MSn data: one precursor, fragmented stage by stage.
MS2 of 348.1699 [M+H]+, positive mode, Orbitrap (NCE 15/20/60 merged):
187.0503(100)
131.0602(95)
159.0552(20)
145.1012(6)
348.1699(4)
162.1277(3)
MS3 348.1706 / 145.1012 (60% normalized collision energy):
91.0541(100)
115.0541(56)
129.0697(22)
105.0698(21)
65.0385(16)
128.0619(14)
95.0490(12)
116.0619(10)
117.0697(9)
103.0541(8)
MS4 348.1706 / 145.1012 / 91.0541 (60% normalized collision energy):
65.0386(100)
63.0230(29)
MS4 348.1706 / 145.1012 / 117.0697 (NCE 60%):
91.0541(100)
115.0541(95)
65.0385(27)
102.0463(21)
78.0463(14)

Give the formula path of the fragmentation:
C21H22N3O2+, minus C10H9N3O2 gives C11H13+, minus C4H6 gives C7H7+
C21H22N3O2+, minus C10H9N3O2 gives C11H13+, minus C2H4 gives C9H9+
formula: C21H21N3O2
smiles: CC1(C)CN(C(=O)Cn2c(=O)cnc3ccccc32)C1c1ccccc1
